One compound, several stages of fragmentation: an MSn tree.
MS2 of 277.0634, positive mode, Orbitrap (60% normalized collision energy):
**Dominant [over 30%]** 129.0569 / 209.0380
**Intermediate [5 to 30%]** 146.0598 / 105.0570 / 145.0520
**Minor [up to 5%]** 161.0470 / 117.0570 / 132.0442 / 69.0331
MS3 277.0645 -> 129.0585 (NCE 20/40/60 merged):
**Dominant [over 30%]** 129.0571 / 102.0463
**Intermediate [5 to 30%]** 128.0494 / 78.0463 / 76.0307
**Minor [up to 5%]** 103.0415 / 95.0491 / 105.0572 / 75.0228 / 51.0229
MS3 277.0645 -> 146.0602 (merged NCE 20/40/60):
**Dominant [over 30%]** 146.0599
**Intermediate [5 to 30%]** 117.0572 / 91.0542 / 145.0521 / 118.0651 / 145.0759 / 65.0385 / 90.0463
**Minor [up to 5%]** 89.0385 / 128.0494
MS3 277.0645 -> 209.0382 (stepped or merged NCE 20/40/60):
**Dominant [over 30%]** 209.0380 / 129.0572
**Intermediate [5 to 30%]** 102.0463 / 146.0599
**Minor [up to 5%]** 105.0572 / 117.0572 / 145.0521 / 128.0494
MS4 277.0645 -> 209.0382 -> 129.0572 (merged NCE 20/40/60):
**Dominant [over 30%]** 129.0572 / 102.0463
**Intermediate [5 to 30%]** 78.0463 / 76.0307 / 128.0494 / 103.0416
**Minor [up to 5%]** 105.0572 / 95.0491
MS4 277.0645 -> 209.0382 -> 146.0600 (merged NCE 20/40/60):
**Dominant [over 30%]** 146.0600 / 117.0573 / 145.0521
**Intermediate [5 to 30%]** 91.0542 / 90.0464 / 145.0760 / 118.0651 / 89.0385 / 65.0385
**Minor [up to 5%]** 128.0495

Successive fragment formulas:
C13H13N2O3S+ -(C4H4O)-> C9H9N2O2S+ -(H2NO2S)-> C9H7N+
- Which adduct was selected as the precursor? [M+H]+
- what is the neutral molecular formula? C13H12N2O3S
- 2D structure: O=C(NS(=O)(=O)c1cccc2ncccc12)C1CC1
